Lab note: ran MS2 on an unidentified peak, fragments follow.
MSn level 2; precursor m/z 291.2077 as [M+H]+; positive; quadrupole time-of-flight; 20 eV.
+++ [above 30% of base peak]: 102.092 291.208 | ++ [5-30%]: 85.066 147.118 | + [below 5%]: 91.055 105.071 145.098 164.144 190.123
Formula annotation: C17H26N2O2. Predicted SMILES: CC(NC(=O)NCC1CCOC1)C(C)(C)c1ccccc1.
